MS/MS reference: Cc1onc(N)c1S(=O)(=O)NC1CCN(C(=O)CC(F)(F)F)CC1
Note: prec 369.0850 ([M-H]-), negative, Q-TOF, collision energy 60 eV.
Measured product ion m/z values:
**DOMINANT, >30%** 121.0771,149.0722
**INTERMEDIATE, 5-30%** 64.9703,65.9989,104.0509,116.0174,124.0883,125.0725,132.0457,163.0544,169.0781,189.0848
Collision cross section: 178.5
